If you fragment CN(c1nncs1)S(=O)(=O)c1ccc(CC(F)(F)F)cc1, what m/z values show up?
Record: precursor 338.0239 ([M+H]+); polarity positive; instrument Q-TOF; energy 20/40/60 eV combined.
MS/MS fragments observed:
109.0457	412
114.0129	99
115.0206	95
119.0301	40
139.0361	90
159.0426	165
177.0527	20
187.0489	125
207.0098	48
223.0041	93
338.0245	999
